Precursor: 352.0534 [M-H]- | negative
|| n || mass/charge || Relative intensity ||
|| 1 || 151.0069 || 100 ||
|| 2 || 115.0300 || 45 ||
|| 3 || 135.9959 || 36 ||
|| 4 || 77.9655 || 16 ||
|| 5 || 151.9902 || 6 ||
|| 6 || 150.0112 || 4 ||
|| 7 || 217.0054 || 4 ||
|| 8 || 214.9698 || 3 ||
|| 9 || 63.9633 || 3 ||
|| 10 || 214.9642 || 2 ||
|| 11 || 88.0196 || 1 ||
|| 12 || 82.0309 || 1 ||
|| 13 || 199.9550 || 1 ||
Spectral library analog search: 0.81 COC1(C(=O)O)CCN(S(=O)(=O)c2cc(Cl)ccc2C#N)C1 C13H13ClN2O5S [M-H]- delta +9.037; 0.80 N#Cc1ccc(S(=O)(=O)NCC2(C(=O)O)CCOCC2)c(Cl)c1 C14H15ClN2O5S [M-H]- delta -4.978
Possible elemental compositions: C12H19NO7S2 (+1.1 ppm), C15H16ClN3O3S (+1.7 ppm), C8H15F3N3O7P (+2.0 ppm), C13H9F6N3O2 (+2.2 ppm), C13H18ClF2N3S2 (+2.3 ppm); 126 CHNOPSFCl formulas within 10 ppm
Predicted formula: C15H16ClN3O3S
Enter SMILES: N#Cc1c(Cl)cccc1S(=O)(=O)NC1CCC(=O)NC12CCC2
Instrument: Bruker timsTOF Pro 2
Collision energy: 60 eV
Collision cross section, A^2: 175.4
